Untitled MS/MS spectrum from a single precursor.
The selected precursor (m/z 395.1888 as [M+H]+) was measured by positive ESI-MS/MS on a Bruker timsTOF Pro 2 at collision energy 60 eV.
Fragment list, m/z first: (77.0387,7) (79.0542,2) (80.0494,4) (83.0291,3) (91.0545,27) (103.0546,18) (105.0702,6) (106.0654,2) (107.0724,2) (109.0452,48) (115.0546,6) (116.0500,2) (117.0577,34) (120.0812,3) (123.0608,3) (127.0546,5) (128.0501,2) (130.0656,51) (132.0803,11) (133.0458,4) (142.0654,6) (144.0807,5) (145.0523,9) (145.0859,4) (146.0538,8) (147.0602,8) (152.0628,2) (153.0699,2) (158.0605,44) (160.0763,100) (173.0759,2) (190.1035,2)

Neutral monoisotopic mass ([M+H]+): 395.1888 - 1.0073 = 394.1815 Da
formula_candidates=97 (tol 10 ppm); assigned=C22H23FN4O2; error=+2.6 ppm; rdbe=13
Interpretation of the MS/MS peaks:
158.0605 C10H8NO+, loss of C12H16FN3O
147.0602 C10H8F+, loss of C12H16N4O2
109.0452 C7H6F+, loss of C15H18N4O2; fluorobenzyl
103.0546 C8H7+, loss of C14H17FN4O2
91.0545 C7H7+, loss of C15H17FN4O2; benzyl/tropylium
Bond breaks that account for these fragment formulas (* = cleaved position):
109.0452 *Cc1ccc(F)cc1
91.0545 *c1ccc(C)cc1
Formula C22H23FN4O2 - structure c1(F)ccc(CC2(O)CCN(C(=O)c3cn(-c4ccc(C)cc4)nn3)CC2)cc1.
